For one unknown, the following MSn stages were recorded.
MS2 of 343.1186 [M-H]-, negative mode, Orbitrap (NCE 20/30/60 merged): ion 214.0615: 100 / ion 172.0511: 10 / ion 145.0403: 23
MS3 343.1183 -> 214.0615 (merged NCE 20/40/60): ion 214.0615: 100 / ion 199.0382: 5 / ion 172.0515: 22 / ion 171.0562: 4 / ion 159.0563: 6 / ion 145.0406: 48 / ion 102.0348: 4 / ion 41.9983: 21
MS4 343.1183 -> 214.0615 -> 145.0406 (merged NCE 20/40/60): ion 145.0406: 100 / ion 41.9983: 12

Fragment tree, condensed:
C20H15N4O2- -(C9H7N)-> C11H8N3O2- -(C3H3NO)-> C8H5N2O-
{"formula": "C20H16N4O2", "class": "Benzodiazines", "name": "Glyantrypine", "smiles": "O=C1NCc2nc3ccccc3c(=O)n2C1Cc1c[nH]c2ccccc12"}
